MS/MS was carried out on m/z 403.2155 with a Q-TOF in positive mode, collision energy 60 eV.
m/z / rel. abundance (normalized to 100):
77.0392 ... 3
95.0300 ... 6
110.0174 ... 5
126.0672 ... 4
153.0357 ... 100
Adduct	[M+H]+
Formula	C21H27FN4O3
Groups	amide; methoxy; aniline nitrogen; benzene ring; piperidine; aryl fluoride
Name	2-[1-(2-fluoro-4-methoxybenzoyl)piperidin-3-yl]-5-[methyl(propan-2-yl)amino]-2,3-dihydropyridazin-3-one
Smiles	COc1ccc(C(=O)N2CCCC(n3ncc(N(C)C(C)C)cc3=O)C2)c(F)c1
